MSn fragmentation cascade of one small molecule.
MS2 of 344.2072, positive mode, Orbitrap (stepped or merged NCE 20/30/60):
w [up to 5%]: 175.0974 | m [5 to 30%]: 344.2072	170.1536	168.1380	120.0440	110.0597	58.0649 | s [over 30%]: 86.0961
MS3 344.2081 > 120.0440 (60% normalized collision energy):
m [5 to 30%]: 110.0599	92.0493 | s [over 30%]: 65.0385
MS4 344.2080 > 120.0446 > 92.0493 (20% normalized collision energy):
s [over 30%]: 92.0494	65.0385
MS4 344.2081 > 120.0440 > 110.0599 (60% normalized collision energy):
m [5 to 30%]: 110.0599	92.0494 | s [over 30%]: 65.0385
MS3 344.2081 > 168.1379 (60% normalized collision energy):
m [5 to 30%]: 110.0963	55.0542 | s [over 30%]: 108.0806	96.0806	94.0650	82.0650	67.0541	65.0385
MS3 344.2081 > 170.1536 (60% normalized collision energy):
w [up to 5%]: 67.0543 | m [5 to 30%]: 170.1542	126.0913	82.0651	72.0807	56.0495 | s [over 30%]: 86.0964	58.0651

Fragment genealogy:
C18H26N5O2+ -(C11H20N4O)-> C7H6NO+ -(CO)-> C6H6N+
C18H26N5O2+ -(C8H8N4O)-> C10H18NO+
C18H26N5O2+ -(C8H6N4O)-> C10H20NO+
Which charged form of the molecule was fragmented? [M+H]+. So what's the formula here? C18H25N5O2. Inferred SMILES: CCN(CC)CC12COCC1CN(C(=O)c1nnn3ccccc13)C2.
